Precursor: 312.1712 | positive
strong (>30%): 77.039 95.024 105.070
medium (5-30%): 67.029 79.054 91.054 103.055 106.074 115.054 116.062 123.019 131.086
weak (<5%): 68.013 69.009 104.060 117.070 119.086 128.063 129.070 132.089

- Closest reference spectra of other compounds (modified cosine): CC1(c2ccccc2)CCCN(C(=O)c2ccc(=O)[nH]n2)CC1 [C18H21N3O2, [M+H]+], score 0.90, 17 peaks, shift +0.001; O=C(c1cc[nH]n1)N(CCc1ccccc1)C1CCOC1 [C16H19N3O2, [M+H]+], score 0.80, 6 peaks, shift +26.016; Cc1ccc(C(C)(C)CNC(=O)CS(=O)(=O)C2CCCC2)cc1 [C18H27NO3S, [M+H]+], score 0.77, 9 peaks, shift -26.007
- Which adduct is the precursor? [M+H]+
- Assigned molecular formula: C18H21N3O2
- Substructure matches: amide, benzene ring, piperidine
- Molecular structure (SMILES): [nH]1nc(C(=O)N2CCCC(Cc3ccc(C)cc3)C2)ccc1=O
- Instrument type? Bruker timsTOF Pro 2
- Which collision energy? 60 eV
- Collision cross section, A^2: 169.7
